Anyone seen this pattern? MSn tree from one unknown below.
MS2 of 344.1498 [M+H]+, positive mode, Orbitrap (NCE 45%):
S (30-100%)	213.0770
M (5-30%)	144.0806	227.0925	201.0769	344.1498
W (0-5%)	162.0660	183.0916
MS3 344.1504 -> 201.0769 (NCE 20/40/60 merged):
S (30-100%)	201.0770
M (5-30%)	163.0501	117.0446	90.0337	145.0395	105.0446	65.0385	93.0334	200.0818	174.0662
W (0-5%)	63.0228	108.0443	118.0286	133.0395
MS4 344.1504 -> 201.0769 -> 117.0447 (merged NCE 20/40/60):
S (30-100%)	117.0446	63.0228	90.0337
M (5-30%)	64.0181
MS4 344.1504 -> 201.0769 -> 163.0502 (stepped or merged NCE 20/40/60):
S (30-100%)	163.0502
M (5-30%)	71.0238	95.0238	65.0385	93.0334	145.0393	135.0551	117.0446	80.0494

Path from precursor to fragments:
C20H18N5O+ -(C10H9N)-> C10H9N4O+
1. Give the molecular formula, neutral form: C20H17N5O
2. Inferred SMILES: c1coc(-c2ccnc3nc(CCCc4c[nH]c5ccccc45)nn23)c1
3. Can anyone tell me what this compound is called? 7-(2-furyl)-2-[3-(1H-indol-3-yl)propyl][1,2,4]triazolo[1,5-a]pyrimidine
